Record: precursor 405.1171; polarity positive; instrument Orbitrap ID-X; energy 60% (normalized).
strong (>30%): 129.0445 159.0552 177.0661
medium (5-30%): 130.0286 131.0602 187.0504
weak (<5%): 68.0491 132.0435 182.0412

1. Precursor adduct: [M+H]+
2. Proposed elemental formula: C19H15F3N4O3
3. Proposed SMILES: O=C(Cn1cnc2ccccc2c1=O)N1CC(Oc2ccnc(C(F)(F)F)c2)C1
